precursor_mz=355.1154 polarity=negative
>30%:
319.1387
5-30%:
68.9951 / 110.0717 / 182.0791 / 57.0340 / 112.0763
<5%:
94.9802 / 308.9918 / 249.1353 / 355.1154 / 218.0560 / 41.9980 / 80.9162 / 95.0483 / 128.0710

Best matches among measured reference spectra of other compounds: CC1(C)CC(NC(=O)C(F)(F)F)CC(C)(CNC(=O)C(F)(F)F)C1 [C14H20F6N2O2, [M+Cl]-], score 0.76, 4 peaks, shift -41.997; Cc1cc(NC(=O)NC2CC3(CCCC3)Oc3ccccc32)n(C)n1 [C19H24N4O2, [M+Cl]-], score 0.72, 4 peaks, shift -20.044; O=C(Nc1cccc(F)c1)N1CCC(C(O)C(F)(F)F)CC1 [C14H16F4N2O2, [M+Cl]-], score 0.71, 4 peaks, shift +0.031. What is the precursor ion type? [M+Cl]-. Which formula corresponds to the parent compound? C13H19F3N4O2. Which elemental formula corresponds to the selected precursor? C13H19ClF3N4O2-. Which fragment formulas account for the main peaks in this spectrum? 319.1387 C13H18F3N4O2-; 249.1353 C12H17N4O2-; 112.0763 C6H10NO-; 110.0717 C5H8N3-; 68.9951 CF3-; 57.0340 C3H5O-. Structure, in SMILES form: Cc1cc(NC(=O)N2CCCC(O)(C(F)(F)F)CC2)n(C)n1. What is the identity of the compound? N-(1,3-dimethyl-1H-pyrazol-5-yl)-4-hydroxy-4-(trifluoromethyl)azepane-1-carboxamide. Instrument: Orbitrap ID-X. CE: NCE 15/20/60 merged.
